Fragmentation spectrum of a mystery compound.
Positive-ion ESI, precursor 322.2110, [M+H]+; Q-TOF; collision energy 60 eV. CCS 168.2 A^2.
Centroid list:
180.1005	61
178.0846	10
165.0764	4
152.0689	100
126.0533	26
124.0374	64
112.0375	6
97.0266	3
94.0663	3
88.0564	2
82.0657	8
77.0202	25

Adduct [M+H]+ -> M = 322.2110 - 1.0073 = 321.2037 Da
A 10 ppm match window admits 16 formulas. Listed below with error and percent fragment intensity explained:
C15H26F3N3O +2.9 ppm, 100%
C13H23N9O +3.6 ppm, 90%
C12H27N5O5 +7.8 ppm, 79%
Note: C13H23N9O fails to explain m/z 77.0202, but C15H26F3N3O accounts for it as C3H3F2+.
The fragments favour C15H26F3N3O (+2.9 ppm; RDBE 3).
Peak-by-peak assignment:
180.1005 C8H13F3N+, loss of C7H14N2O
178.0846 C8H11F3N+, loss of C7H16N2O
165.0764 C7H10F3N+, loss of C8H17N2O
152.0689 C6H9F3N+, loss of C9H18N2O
126.0533 C4H7F3N+, loss of C11H20N2O
124.0374 C4H5F3N+, loss of C11H22N2O
112.0375 C3H5F3N+, loss of C12H22N2O
82.0657 C5H8N+, loss of C10H19F3N2O
77.0202 C3H3F2+, loss of C12H24FN3O
Pieces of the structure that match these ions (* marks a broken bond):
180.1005 *C1CCN(CCC(F)(F)F)CC1
178.0846 *C1CCN(CCC(F)(F)F)CC1
165.0764 *CCN(CC*)CCC(F)(F)F
112.0375 *N(*)CCC(F)(F)F
It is 2-{[1-(3,3,3-trifluoropropyl)piperidin-4-yl]amino}cyclohexane-1-carboxamide, C15H26F3N3O; SMILES string NC(=O)C1CCCCC1NC1CCN(CCC(F)(F)F)CC1.
